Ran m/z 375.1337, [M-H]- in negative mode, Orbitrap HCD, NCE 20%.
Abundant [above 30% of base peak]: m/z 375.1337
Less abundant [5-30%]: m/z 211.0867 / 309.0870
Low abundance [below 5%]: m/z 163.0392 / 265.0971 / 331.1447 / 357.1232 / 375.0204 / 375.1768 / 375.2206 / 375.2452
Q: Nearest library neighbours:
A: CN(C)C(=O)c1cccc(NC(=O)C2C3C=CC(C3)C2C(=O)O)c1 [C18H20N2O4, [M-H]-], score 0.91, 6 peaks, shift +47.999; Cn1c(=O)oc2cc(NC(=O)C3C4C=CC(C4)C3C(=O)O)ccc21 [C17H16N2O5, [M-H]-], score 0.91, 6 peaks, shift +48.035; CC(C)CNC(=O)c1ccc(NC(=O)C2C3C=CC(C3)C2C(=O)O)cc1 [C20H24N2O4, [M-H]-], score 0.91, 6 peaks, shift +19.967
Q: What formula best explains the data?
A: C22H20N2O4
Q: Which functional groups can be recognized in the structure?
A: lactone; amide; benzene ring
Q: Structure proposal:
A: c1ccccc1C(=O)Nc1cccc(NC(=O)C2C3CC4OC(=O)C2C4C3)c1
